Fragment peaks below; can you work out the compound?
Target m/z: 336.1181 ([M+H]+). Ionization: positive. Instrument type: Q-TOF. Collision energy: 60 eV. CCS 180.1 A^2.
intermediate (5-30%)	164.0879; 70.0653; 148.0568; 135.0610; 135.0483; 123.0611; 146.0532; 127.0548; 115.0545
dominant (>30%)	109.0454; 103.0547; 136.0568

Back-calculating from [M+H]+, 336.1181 - 1.0073 yields a neutral mass of 335.1108 Da.
Filtering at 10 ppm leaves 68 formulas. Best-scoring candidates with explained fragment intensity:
C16H15F6N -0.1 ppm, 100%
C14H12F3N7 +0.6 ppm, 100%
C24H14FN -0.6 ppm, 100%
C16H18FN3O2S +1.3 ppm, 100%
Tie-break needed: C16H18FN3O2S = C16H15F6N on fragment coverage. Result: C16H18FN3O2S (+1.3 ppm, RDBE 9).
Formulas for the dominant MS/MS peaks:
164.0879 C10H11FN+, loss of C6H8N2O2S
148.0568 C9H7FN+, loss of C7H12N2O2S
146.0532 C10H7F+, loss of C6H12N3O2S
136.0568 C8H7FN+, loss of C8H12N2O2S
135.0610 C9H8F+, loss of C7H11N3O2S
123.0611 C8H8F+, loss of C8H11N3O2S
109.0454 C7H6F+, loss of C9H13N3O2S; fluorobenzyl
103.0547 C8H7+, loss of C8H12FN3O2S
70.0653 C4H8N+, loss of C12H11FN2O2S
Everything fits C(C)(C(=O)Nc1nccs1)N1CCOC(c2ccc(F)cc2)C1, a C16H18FN3O2S molecule.
